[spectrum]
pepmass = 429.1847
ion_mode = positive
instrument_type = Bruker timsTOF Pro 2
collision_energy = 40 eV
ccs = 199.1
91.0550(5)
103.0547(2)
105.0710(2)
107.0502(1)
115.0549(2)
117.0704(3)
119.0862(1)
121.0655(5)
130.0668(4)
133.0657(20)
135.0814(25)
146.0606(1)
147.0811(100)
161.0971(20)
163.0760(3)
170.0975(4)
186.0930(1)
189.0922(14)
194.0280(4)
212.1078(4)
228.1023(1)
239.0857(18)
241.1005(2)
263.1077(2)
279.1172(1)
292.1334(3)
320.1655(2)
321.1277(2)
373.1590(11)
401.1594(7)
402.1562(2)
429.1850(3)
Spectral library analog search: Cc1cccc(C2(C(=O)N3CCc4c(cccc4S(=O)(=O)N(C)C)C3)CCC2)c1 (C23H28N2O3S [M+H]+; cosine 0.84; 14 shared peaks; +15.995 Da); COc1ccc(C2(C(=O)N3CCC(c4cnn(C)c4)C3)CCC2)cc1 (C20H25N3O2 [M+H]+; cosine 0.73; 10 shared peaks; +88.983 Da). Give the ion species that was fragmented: [M+H]+. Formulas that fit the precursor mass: C16H34ClN4O3PS (-0.8 ppm), C23H28N2O4S (+1.0 ppm), C20H32N2O4S2 (-6.8 ppm); 165 CHNOPSFCl formulas within 10 ppm. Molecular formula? C23H28N2O4S. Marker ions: 91.0550 = benzyl/tropylium. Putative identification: 2-[1-(4-methoxyphenyl)cyclobutanecarbonyl]-N,N-dimethyl-1,2,3,4-tetrahydroisoquinoline-5-sulfonamide. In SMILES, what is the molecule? COc1ccc(C2(C(=O)N3CCc4c(cccc4S(=O)(=O)N(C)C)C3)CCC2)cc1.
